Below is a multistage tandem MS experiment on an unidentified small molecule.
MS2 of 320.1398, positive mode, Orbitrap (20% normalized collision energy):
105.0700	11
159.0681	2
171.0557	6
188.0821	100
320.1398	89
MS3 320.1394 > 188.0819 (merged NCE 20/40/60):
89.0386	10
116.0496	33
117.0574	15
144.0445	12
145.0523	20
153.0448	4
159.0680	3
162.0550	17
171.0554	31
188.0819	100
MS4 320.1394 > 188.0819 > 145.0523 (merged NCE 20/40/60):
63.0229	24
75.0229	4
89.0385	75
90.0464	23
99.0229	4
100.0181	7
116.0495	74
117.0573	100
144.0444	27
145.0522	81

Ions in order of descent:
C19H18N3O2+ -(C9H8O)-> C10H10N3O+ -(CH3N2)-> C9H7NO+
Adduct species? [M+H]+
Best-fit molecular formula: C19H17N3O2
Which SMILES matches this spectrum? c1(C=NNC(=O)CCc2ccccc2)ccc2cccc(O)c2n1
Any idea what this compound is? N'-((8-Hydroxy-2-quinolinyl)methylene)-3-phenylpropanohydrazide
